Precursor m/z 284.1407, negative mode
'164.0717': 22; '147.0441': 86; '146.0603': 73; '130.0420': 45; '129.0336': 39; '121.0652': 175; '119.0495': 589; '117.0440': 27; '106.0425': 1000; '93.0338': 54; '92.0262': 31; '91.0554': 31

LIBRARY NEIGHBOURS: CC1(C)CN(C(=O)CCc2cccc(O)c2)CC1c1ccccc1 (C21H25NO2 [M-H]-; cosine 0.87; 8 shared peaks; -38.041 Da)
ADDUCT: [M-H]-
CANDIDATE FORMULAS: C16H19N3O2 (+0.9 ppm), C13H20FN3O3 (-3.1 ppm), C8H23N5O4S (+3.2 ppm), C9H16FN9O (+6.3 ppm); 22 CHNOPSFCl formulas within 10 ppm
FORMULA: C16H19N3O2
SMILES: Cc1nccnc1C(C)NC(=O)CCc1cccc(O)c1
INSTRUMENT: Bruker timsTOF Pro 2
COLLISION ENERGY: 60 eV
CCS: 166.3
